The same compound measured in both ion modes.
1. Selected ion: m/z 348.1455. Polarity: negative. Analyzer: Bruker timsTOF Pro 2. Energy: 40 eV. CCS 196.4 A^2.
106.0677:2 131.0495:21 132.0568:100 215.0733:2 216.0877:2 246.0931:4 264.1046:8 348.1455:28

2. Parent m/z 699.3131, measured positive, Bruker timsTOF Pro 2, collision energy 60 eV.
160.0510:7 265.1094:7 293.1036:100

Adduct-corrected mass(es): 349.1528 from 348.1455 as [M-H]-, 349.1529 from 699.3131 as [2M+H]+.
- Assigned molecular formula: C19H19N5O2
- Formula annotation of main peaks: from the [M-H]- precursor, 132.0568 C7H6N3-, 131.0495 C9H7O-
- Can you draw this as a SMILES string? c1(C(=O)Nc2cc(C(=O)NC3CC3)ccc2C)cnc2[nH]c(C)nc2c1
- What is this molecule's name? N-[5-(cyclopropylcarbamoyl)-2-methylphenyl]-2-methyl-3H-imidazo[4,5-b]pyridine-6-carboxamide
